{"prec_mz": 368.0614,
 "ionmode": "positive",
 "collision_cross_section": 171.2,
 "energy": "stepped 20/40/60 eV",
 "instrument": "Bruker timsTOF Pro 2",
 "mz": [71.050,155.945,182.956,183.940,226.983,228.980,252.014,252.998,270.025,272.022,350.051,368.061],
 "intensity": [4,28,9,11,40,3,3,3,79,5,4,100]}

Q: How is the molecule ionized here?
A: [M+H]+
Q: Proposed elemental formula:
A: C15H18BrN3O3
Q: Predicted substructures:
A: amide, pyridine, piperazine, aryl bromide
Q: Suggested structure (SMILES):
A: O=C(c1ccc(Br)cn1)N1CCN(C(=O)C2CCCO2)CC1
